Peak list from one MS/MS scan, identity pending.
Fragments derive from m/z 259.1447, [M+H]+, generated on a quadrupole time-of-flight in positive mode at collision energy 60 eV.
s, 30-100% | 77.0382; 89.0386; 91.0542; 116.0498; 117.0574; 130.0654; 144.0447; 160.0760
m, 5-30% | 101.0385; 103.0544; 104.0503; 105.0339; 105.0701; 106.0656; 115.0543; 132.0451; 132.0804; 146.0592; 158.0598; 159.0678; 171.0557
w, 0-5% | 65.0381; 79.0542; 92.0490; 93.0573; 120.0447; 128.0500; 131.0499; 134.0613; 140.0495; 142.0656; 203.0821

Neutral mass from [M+H]+: 259.1447 - 1.0073 = 258.1374 Da.
Mass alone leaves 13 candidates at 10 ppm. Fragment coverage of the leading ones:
C6H20FN6O2P +1.9 ppm, 68%
C15H18N2O2 +2.3 ppm, 97%
C8H15FN8O +8.3 ppm, 87%
The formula C15H18N2O2 best accounts for the observed fragments, at +2.3 ppm and RDBE 8.
Product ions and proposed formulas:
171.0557 C10H7N2O+, loss of C5H12O
160.0760 C10H10NO+, loss of C5H9NO
159.0678 C10H9NO+, loss of C5H10NO
146.0592 C9H8NO+, loss of C6H11NO
144.0447 C9H6NO+, loss of C6H13NO
130.0654 C9H8N+, loss of C6H11NO2
117.0574 C8H7N+, loss of C7H12NO2
116.0498 C8H6N+, loss of C7H13NO2
77.0382 C6H5+, loss of C9H14N2O2; phenyl
Candidate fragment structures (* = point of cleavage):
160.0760 *c1cc(=O)c2ccccc2n1C
159.0678 *c1cc(=O)c2ccccc2n1C
146.0592 *c1cc(=O)c2ccccc2n1*
144.0447 *c1cc(=O)c2ccccc2n1*
Solution: N-(butan-2-yl)-1-methyl-4-oxo-1,4-dihydroquinoline-2-carboxamide (C15H18N2O2), SMILES CCC(C)NC(=O)c1cc(=O)c2ccccc2n1C.
FYI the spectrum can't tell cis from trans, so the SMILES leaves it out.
